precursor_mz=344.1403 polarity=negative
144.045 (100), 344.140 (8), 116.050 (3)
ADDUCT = [M-H]-
CANDIDATE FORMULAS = C21H19N3O2 (-0.4 ppm), C14H16FN9O (+4.0 ppm), C10H22ClF2N7O2 (-4.6 ppm); 29 CHNOPSFCl formulas within 5 ppm
FORMULA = C21H19N3O2
SMILES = Cn1cc(CCNC(=O)c2cc(=O)[nH]c3ccccc23)c2ccccc21
INSTRUMENT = Orbitrap ID-X
COLLISION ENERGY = NCE 45
